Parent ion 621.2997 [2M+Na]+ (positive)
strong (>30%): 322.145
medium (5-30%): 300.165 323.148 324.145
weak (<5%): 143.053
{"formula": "C15H25NO3S", "fragments": "322.145 C15H25NNaO3S+", "groups": "carboxylic acid; amide; thioether; piperidine", "smiles": "O=C(O)CCC1CCCN(C(=O)CC2CCSCC2)C1", "name": "3-{1-[2-(thian-4-yl)acetyl]piperidin-3-yl}propanoic acid", "instrument": "Bruker timsTOF Pro 2", "collision_energy": "40 eV", "ccs": "237.8"}
